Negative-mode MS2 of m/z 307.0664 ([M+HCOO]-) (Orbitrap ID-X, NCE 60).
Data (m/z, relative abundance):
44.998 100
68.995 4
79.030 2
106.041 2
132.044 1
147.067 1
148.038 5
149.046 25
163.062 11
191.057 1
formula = C9H9F3N4O2
smiles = c1nc2c(cnn2C)c(=O)n1CC(O)C(F)(F)F
name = 1-methyl-5-(3,3,3-trifluoro-2-hydroxypropyl)-1H,4H,5H-pyrazolo[3,4-d]pyrimidin-4-one
